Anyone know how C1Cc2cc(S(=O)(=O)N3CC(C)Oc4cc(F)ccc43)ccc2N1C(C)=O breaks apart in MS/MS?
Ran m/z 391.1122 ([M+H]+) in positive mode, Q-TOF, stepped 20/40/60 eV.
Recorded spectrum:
[391.111,283] C19H20FN2O4S+,[226.054,35],[224.038,42],[166.067,999] C9H9FNO+,[161.084,506],[160.076,35],[151.043,69],[138.072,39] C8H9FN+,[138.036,214] C7H5FNO+,[134.061,29] C8H8NO+,[119.073,255] C8H9N+,[118.066,419]
CCS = 192.6
